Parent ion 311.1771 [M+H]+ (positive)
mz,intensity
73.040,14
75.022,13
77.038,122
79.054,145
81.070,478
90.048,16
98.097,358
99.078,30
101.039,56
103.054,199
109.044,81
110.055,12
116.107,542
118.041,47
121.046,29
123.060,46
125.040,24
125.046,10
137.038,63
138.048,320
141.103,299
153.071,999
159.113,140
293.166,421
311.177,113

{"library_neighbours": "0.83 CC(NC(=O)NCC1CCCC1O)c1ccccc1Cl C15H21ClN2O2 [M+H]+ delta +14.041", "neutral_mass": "310.1693", "candidate_formulas": "C16H23FN2O3 (+1.8 ppm), C14H20F2N6 (-6.2 ppm), C11H26N4O4S (+7.6 ppm); 26 CHNOPSFCl formulas within 10 ppm", "formula": "C16H23FN2O3", "fragments": "293.166 C16H22FN2O2+, 153.071 C9H10FO+, 116.107 C6H14NO+, 98.097 C6H12N+, 81.070 C6H9+", "diagnostic_ions": "109.044 = fluorobenzyl, 77.038 = phenyl", "smiles": "O(C)c1cc(C(C)NC(=O)NCC2CCC(O)C2)ccc1F", "instrument": "Bruker timsTOF Pro 2", "collision_energy": "stepped 20/40/60 eV", "ccs": "173.8"}
